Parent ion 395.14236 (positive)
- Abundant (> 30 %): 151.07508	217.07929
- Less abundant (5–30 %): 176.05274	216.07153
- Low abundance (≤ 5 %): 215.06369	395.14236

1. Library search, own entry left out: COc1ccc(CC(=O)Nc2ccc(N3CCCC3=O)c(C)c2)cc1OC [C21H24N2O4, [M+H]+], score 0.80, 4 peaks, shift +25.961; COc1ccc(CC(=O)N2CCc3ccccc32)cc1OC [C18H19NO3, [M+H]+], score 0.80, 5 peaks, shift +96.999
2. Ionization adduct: [M+H]+
3. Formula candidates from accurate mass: C22H22N2O3S (-0.1 ppm), C16H21F3N2O6 (-0.2 ppm), C20H24F2N2S2 (+0.5 ppm), C25H18F4 (+1.6 ppm), C23H23O4P (+4.3 ppm); 76 CHNOPSFCl formulas within 5 ppm
4. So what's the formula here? C22H22N2O3S
5. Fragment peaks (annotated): 217.07929 C12H13N2S+, 176.05274 C10H10NS+, 151.07508 C9H11O2+
6. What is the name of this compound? 2-(3,5-DIMETHOXYPHENYL)-1-[5-(2-METHYL-1,3-THIAZOL-4-YL)-2,3-DIHYDRO-1H-INDOL-1-YL]ETHAN-1-ONE
7. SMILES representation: COc1cc(CC(=O)N2CCc3cc(-c4csc(C)n4)ccc32)cc(OC)c1
8. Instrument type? Orbitrap ID-X
9. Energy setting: NCE 45
